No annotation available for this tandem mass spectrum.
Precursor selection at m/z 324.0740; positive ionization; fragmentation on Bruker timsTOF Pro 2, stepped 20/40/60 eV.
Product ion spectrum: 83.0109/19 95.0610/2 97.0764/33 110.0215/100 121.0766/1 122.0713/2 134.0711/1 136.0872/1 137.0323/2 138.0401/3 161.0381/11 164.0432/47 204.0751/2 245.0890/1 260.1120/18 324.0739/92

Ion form [M+H]+; neutral M computed as 324.0740 - 1.0073 = 323.0667.
Within 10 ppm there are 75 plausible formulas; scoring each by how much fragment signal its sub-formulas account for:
C11H16F2N3O2PS -0.5 ppm, 100%
C10H12F3N5O2S +1.1 ppm, 100%
C7H13F4N5O3S -2.5 ppm, 97%
C8H17F3N3O3PS -4.1 ppm, 97%
Rather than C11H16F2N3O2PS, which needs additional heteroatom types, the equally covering C10H12F3N5O2S is selected (+1.1 ppm, RDBE 6).
Peak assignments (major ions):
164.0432 C5H5F3N3+, loss of C5H8N2O2S
161.0381 C5H9N2O2S+, loss of C5H4F3N3
97.0764 C5H9N2+, loss of C5H4F3N3O2S
83.0109 C2H2F3+, loss of C8H11N5O2S
With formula C10H12F3N5O2S, the structure that explains the spectrum is n1cc(C)c(S(=O)(=O)Nc2cnn(CC(F)(F)F)c2)n1C.
